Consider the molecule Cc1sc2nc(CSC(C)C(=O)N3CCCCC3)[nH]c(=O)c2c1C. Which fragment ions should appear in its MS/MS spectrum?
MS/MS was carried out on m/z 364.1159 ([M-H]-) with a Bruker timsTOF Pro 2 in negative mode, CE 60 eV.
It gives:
109.011 26
124.022 25
150.038 48
152.017 99
178.021 60
191.028 186
192.036 93
193.044 999
